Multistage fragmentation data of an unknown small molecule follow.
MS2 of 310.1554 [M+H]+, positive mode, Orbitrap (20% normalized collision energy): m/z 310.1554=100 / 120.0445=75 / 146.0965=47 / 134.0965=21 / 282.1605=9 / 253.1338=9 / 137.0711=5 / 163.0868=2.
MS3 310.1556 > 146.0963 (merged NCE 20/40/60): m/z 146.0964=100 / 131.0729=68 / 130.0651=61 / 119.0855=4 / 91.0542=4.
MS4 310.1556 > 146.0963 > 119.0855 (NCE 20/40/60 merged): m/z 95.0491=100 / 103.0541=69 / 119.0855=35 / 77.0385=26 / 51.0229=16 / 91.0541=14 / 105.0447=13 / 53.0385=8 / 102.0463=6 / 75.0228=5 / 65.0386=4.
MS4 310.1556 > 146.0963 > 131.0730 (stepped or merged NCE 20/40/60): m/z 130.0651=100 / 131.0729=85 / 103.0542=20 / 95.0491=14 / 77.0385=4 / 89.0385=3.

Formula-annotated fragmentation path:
C18H20N3O2+ -(C8H8N2O2)-> C10H12N+ -(CHN)-> C9H11+
C18H20N3O2+ -(C8H8N2O2)-> C10H12N+ -(CH3)-> C9H9N+
What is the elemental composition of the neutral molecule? C18H19N3O2
Please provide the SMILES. Cc1ccc(N2CCN(C(=O)c3ccc(C)nc3)CC2=O)cc1
Structure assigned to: 1-(4-methylphenyl)-4-(6-methylpyridine-3-carbonyl)piperazin-2-one
